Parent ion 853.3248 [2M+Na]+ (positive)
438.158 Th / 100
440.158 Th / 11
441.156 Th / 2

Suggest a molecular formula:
C20H25N5O3S
Degrees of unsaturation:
11
Which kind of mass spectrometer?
Bruker timsTOF Pro 2
Collision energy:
40 eV
CCS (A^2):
286.4
